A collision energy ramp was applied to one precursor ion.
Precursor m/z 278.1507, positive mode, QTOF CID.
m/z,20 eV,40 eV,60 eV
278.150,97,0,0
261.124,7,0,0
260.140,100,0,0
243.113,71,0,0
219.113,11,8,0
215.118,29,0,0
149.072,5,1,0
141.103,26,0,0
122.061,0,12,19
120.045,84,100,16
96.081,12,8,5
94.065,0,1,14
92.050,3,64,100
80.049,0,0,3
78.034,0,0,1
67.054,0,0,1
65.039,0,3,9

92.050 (C6H6N+) becomes the base peak at high energy, while 260.140 (C14H18N3O2+) holds that role at low energy.
{"adduct": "[M+H]+", "fragments": "260.140 C14H18N3O2+; 243.113 C14H15N2O2+; 219.113 C12H15N2O2+; 215.118 C13H15N2O+; 141.103 C7H13N2O+; 122.061 C7H8NO+; 120.045 C7H6NO+; 96.081 C6H10N+", "formula": "C14H19N3O3", "smiles": "Cc1ccc(C(=O)N2CCCC(O)(CC(N)=O)C2)cn1"}
